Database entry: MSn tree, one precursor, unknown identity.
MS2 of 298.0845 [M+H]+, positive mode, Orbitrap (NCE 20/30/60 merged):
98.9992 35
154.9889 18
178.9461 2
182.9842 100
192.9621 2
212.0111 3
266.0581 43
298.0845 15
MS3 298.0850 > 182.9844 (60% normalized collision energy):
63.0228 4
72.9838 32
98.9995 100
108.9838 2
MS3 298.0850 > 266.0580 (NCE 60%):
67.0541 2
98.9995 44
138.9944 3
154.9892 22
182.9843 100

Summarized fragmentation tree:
C14H17ClNO4+ -(C6H13NO)-> C8H4ClO3+
C14H17ClNO4+ -(CH4O)-> C13H13ClNO3+
1. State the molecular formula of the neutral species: C14H16ClNO4
2. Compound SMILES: c1c(C(=O)O)ccc(C(=O)N2CCC(OC)CC2)c1Cl
